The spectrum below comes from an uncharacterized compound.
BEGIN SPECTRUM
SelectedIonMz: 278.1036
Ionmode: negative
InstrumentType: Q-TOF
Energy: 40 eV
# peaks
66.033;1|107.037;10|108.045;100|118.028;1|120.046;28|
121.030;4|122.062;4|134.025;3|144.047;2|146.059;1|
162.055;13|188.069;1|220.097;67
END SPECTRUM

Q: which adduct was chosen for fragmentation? [M-H]-. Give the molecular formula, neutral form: C14H17NO5. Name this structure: 2-[3-(3-methoxycyclobutaneamido)phenoxy]acetic acid. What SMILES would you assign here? COC1CC(C(=O)Nc2cccc(OCC(=O)O)c2)C1.
